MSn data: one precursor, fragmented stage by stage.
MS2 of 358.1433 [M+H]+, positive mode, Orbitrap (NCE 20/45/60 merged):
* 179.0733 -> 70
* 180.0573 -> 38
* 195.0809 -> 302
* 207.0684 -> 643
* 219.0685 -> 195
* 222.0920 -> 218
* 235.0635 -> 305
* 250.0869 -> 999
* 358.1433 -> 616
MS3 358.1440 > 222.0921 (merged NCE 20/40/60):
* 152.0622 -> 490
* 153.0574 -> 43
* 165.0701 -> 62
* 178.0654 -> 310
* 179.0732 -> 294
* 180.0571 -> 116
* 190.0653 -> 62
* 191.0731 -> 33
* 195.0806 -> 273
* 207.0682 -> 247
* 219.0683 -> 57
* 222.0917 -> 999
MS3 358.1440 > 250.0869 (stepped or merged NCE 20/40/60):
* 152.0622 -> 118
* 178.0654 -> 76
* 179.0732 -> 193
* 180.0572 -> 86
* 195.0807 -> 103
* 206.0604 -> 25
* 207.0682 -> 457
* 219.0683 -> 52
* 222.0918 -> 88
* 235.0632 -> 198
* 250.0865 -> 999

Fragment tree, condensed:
C23H20NO3+ -(C8H8O2)-> C15H12NO+
C23H20NO3+ -(C7H8O)-> C16H12NO2+
- Formula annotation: C23H19NO3
- Translate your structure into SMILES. COc1ccc(C(=C2C(=O)Nc3ccccc32)c2ccc(OC)cc2)cc1
